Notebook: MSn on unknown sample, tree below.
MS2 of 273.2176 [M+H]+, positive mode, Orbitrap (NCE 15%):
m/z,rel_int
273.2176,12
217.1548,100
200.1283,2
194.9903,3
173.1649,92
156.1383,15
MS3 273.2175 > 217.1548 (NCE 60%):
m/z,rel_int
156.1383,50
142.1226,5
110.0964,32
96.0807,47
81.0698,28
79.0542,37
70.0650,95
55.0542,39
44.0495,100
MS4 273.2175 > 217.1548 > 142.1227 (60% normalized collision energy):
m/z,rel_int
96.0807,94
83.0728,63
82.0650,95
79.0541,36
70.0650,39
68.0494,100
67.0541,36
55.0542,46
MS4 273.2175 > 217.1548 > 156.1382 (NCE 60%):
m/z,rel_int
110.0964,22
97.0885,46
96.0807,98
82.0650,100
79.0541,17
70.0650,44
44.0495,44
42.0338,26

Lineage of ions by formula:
C14H29N2O3+ -(C4H8)-> C10H21N2O3+ -(C2H5NO2)-> C8H16NO+
C14H29N2O3+ -(C4H8)-> C10H21N2O3+ -(CH3NO2)-> C9H18NO+
1. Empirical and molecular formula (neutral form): C14H28N2O3
2. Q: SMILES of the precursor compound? CN(C(=O)OC(C)(C)C)C(CN)CC1CCCOC1
